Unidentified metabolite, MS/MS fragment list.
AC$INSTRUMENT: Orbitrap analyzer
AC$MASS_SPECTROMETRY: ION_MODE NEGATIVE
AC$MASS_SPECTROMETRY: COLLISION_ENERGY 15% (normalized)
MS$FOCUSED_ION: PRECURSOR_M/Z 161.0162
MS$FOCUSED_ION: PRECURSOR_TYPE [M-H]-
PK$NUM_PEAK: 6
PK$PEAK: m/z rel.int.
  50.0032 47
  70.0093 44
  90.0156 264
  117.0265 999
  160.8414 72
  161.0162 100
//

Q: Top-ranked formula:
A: C5H4F2N2O2
Q: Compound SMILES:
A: O=C(O)c1ccnn1C(F)F
